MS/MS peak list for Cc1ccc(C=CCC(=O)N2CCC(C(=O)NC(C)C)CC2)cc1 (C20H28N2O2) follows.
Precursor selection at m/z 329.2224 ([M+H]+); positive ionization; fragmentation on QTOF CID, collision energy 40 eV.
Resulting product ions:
82.0647 [0.048] <C5H8N+>, 84.0805 [0.235] <C5H10N+>, 91.0544 [0.090] <C7H7+>, 94.0653 [0.046] <C6H8N+>, 105.0700 [0.048] <C8H9+>, 111.0921 [0.032] <C6H11N2+>, 112.0760 [1.000] <C6H10NO+>, 115.0544 [0.026] <C9H7+>
116.0623 [0.046] <C9H8+>, 129.0700 [0.034] <C10H9+>, 131.0859 [0.622] <C10H11+>, 154.1230 [0.020] <C9H16NO+>, 159.0807 [0.023] <C11H11O+>, 169.1339 [0.022] <C9H17N2O+>, 171.1497 [0.135] <C9H19N2O+>
